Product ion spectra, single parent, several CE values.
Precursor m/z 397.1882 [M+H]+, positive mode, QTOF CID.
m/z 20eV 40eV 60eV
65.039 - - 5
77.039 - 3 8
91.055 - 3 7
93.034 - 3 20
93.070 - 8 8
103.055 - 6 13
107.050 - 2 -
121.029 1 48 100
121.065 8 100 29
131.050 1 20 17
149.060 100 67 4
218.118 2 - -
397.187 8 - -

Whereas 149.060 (C9H9O2+) is the most intense fragment under gentle conditions, 121.029 (C7H5O2+) prevails under harsh ones.
Question: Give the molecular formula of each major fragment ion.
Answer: 149.060 C9H9O2+; 131.050 C9H7O+; 121.065 C8H9O+; 121.029 C7H5O2+; 103.055 C8H7+; 93.034 C6H5O+
Question: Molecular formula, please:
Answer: C21H24N4O4
Question: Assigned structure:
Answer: CCCc1nc(-c2noc(C3CCCN3C(=O)c3ccccc3OCC)n2)co1
